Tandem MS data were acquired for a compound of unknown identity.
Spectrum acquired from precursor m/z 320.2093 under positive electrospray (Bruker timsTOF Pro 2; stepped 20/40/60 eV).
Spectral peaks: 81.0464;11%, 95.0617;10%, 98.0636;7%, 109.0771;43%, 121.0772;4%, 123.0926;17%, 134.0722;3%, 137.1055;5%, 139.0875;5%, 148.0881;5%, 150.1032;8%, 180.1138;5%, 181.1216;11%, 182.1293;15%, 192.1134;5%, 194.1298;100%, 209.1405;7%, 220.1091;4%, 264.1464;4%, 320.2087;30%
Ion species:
[M+H]+
Molecular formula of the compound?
C16H25N5O2
Predicted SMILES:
o1nc(C(C)(C)C)nc1CN1CCOC(c2cnn(CC)c2)C1
